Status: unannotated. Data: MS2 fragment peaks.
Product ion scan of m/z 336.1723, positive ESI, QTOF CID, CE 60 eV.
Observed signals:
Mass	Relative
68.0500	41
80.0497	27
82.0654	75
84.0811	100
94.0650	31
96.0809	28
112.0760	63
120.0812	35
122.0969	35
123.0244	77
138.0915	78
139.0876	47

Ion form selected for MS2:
[M+H]+
Formula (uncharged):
C17H22FN3O3
Can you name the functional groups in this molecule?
alcohol, methoxy, tertiary amine, benzene ring, piperidine, aryl fluoride
2D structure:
c1cccc(-c2nnc(C3CCCCN3CC(O)COC)o2)c1F
